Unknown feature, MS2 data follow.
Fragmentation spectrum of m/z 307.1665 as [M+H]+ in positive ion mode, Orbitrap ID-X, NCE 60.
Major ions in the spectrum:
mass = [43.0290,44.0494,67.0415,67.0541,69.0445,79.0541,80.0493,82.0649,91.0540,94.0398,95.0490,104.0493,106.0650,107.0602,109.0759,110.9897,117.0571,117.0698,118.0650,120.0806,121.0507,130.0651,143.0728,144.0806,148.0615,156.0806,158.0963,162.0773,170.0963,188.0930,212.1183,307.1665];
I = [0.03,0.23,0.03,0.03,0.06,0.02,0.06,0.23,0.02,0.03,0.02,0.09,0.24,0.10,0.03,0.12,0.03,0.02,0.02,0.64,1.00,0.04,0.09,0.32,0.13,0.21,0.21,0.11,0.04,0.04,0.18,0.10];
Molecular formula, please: C17H18N6
Annotated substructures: aniline nitrogen, benzene ring, pyrrolidine
Structural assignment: c12ccc(N3CC4CN(c5ccccc5)CC4C3)nn1cnn2
